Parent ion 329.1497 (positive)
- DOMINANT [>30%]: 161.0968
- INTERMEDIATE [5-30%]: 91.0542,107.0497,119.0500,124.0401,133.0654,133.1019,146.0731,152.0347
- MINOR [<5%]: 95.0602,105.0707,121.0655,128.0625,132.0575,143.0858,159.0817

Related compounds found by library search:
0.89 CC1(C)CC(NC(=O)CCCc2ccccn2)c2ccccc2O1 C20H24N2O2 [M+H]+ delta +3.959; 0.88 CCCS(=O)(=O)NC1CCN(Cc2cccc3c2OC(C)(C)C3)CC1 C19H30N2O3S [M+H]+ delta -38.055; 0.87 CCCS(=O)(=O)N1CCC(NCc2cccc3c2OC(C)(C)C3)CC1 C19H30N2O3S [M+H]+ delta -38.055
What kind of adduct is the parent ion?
[M+H]+
Candidate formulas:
C18H20N2O4 (+0.4 ppm), C15H21FN2O5 (-3.1 ppm), C8H19ClF2N10 (-8.1 ppm); 53 CHNOPSFCl formulas within 10 ppm
Suggest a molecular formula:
C18H20N2O4
functional_groups:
amide; benzene ring; furan
Report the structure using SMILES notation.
CC1(C)CC(NC(=O)c2ccoc2CC(N)=O)c2ccccc2O1
Instrument:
Bruker timsTOF Pro 2
Collision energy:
40 eV
CCS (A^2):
183.0
